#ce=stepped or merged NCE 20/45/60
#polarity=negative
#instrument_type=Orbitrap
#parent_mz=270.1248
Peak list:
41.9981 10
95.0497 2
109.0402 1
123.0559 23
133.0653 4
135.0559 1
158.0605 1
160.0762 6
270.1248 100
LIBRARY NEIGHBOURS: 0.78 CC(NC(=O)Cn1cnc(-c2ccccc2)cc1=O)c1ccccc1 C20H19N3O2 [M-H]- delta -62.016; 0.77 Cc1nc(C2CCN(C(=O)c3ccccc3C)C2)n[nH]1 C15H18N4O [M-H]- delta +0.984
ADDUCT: [M-H]-
FORMULA: C15H17N3O2
FRAGMENTS: 160.0762 C10H10NO-; 133.0653 C9H9O-; 123.0559 C6H7N2O-; 41.9981 CNO-
RDBE: 9
GROUPS: amide, benzene ring, pyrrolidine, pyrazole
SMILES: Cc1ccc(C(=O)N2CCC(c3cc(O)[nH]n3)C2)cc1
